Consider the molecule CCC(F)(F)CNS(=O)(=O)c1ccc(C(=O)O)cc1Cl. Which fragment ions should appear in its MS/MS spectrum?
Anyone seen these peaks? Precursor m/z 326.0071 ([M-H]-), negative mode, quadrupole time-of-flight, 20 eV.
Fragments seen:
    326.0090  110
    282.0178  1000
    262.0117  465
    242.0048  59
    189.9738  66
    174.9634  79
Ion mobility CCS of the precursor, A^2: 167.9
